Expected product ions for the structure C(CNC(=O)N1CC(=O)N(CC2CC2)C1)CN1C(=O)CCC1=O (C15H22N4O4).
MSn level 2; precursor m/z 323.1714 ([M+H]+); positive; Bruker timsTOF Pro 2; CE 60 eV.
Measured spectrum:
intense, over 30% | 84.0443,84.0807,112.0391,140.0708
moderate, 5 to 30% | 85.0905,100.0397,113.0812
faint, up to 5% | 69.0697
CCS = 183.2
